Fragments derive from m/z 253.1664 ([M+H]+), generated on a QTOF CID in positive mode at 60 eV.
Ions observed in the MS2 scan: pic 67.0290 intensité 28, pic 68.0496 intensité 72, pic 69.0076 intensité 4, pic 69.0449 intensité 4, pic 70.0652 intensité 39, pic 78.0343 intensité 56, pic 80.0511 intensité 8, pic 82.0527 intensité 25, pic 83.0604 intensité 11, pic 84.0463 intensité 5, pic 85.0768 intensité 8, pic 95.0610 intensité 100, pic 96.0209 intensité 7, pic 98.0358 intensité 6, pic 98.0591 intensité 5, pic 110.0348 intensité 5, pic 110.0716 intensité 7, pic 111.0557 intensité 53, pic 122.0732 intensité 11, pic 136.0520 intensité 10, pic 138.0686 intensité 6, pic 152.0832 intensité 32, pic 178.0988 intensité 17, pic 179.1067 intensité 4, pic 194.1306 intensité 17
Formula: C12H20N4O2
Groups: amide; aniline nitrogen; pyrrolidine
Name: N-[1-(5-tert-butyl-1,2,4-oxadiazol-3-yl)pyrrolidin-3-yl]acetamide
Smiles: CC(=O)NC1CCN(c2noc(C(C)(C)C)n2)C1
